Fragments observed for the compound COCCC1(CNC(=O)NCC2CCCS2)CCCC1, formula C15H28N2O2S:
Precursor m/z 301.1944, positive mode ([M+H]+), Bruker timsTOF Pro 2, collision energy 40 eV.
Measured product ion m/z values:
dominant: 101.042 [C5H9S+]	109.101 [C8H13+] | intermediate: 67.054 [C5H7+]	81.070 [C6H9+]	152.107 [C9H14NO+] | minor: 95.086 [C7H11+]	107.085 [C8H11+]	124.112 [C8H14N+]	126.128 [C8H16N+]
Collision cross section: 171.4
